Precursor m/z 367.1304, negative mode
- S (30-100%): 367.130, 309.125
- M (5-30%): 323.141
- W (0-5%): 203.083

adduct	[M-H]-
formula	C20H20N2O5
fragments	323.141 C19H19N2O3-, 309.125 C18H17N2O3-
smiles	O=C(O)COc1cccc(CNC(=O)c2ccc(N3CCCC3=O)cc2)c1
instrument	Bruker timsTOF Pro 2
collision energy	20 eV
ccs	193.6
